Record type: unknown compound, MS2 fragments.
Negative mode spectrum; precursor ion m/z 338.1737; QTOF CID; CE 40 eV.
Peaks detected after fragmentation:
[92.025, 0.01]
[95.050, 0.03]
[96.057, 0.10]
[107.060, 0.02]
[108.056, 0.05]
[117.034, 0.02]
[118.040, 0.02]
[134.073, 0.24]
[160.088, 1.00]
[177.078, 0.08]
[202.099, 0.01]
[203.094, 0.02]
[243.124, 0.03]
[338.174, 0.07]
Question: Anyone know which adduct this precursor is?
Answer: [M-H]-
Question: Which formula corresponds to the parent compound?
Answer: C17H21N7O
Question: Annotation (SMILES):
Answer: Cc1nnc2n1CC(NC(=O)c1cnc3c(cnn3C(C)C)c1)CC2
